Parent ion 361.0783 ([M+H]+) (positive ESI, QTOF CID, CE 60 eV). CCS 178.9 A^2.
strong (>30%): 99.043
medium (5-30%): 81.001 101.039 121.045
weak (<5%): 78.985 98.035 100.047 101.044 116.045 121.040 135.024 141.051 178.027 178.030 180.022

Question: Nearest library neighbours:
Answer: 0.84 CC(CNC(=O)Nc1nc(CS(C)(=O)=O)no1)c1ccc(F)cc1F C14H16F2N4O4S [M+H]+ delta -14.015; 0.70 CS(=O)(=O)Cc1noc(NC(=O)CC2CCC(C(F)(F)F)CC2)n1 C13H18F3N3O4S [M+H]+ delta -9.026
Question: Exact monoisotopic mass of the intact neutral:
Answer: 360.0704
Question: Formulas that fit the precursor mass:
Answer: C12H12F3N6O2P (-0.3 ppm), C26H13Cl (+1.2 ppm), C13H14F2N4O4S (+1.8 ppm), C8H18ClFN8OS2 (-2.0 ppm), C17H14FN2O4P (+9.7 ppm); 142 CHNOPSFCl formulas within 10 ppm
Question: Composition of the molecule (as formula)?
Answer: C13H14F2N4O4S
Question: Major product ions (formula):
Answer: 141.051 C8H7F2+, 98.035 C3H4N3O+, 81.001 CH5O2S+
Question: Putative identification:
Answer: 1-[2-(2,5-difluorophenyl)ethyl]-3-[3-(methanesulfonylmethyl)-1,2,4-oxadiazol-5-yl]urea
Question: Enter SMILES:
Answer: CS(=O)(=O)Cc1noc(NC(=O)NCCc2cc(F)ccc2F)n1
